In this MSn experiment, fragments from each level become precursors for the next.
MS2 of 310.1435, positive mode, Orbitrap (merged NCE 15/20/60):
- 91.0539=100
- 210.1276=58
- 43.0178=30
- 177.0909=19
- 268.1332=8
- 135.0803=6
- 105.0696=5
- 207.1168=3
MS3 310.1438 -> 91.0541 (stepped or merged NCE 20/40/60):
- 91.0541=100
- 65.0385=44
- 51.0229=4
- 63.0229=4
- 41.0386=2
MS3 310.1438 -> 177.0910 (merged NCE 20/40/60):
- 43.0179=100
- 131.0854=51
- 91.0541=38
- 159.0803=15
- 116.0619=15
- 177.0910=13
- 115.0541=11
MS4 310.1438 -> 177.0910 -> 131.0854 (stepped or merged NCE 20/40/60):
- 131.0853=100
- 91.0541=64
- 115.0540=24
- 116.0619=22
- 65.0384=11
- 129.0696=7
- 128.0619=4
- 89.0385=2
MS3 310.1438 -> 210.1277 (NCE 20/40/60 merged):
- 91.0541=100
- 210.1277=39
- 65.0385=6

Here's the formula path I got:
C19H20NO3+ -(C12H13NO3)-> C7H7+
C19H20NO3+ -(C8H7NO)-> C11H13O2+ -(CH2O2)-> C10H11+
C19H20NO3+ -(C4H4O3)-> C15H16N+
Adduct	[M+H]+
Formula	C19H19NO3
Smiles	CC(=O)OC1C(=O)N(Cc2ccccc2)C1c1ccc(C)cc1
